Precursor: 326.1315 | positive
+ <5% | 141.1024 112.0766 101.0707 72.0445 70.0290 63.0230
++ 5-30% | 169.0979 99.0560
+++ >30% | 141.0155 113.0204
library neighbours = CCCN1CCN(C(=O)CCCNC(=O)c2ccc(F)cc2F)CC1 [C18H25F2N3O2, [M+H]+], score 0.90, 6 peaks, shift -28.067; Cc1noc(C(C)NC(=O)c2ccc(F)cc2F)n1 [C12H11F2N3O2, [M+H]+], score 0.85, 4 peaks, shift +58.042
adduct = [M+H]+
formula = C15H17F2N3O3
rdbe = 8
smiles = O=C1CN(C(=O)CCCNC(=O)c2ccc(F)cc2F)CCN1
instrument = Bruker timsTOF Pro 2
collision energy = 60 eV
ccs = 175.6
